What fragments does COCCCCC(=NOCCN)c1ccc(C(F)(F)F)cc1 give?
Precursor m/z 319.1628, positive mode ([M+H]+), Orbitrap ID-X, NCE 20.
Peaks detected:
41.0384,2 | 45.0333,5 | 55.0539,3 | 62.0597,4 | 71.0487,100 | 87.0800,11 | 200.0679,7 | 226.0838,5 | 228.0993,4 | 258.1099,4 | 259.1176,4 | 260.1255,2
